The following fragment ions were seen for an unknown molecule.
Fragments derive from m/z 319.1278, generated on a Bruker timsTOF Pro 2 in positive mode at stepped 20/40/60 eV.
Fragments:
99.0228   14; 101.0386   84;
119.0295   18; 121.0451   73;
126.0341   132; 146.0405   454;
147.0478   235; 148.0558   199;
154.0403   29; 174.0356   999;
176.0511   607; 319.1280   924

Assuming [M+H]+, subtracting the adduct gives 319.1278 - 1.0073 = 318.1205 Da for the neutral.
Within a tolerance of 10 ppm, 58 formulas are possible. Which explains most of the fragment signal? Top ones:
C17H19FN2OS +1.0 ppm, 99%
C7H17F3N8OS +2.2 ppm, 94%
C9H23FN4O3S2 +3.0 ppm, 65%
C9H18N8O3S -5.5 ppm, 91%
C12H22N4O2S2 +6.6 ppm, 66%
Fragment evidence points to C17H19FN2OS; deviation +1.0 ppm, 9 rings plus double bonds.
Explaining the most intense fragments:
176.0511 C10H7FNO+, loss of C7H13NS
174.0356 C10H5FNO+, loss of C7H15NS
148.0558 C9H7FN+, loss of C8H13NOS
147.0478 C9H6FN+, loss of C8H14NOS
146.0405 C9H5FN+, loss of C8H15NOS
All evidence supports C17H19FN2OS with the connectivity CSCC1CCCN(C(=O)c2ccc(F)c3ccncc23)C1.
